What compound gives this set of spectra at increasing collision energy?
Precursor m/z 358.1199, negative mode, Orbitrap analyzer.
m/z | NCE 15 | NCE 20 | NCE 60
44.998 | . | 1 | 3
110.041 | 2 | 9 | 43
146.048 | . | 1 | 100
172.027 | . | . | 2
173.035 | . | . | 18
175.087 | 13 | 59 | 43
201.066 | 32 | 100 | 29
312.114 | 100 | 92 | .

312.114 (C17H15FN3O2-) dominates at low energy and 146.048 (C8H6N2O-) at high energy.
adduct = [M+HCOO]-
fragments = 312.114 C17H15FN3O2-; 201.066 C11H9N2O2-; 175.087 C10H11N2O-; 173.035 C9H5N2O2-; 146.048 C8H6N2O-; 110.041 C6H5FN-
formula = C17H16FN3O2
smiles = CCN1C(=O)Cc2cc(NC(=O)Nc3ccc(F)cc3)ccc21
